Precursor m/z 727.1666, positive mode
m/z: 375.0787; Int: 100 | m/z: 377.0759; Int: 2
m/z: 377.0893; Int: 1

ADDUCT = [2M+Na]+
FORMULA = C16H17FN2O4S
INSTRUMENT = Bruker timsTOF Pro 2
COLLISION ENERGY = 20 eV
CCS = 266.2
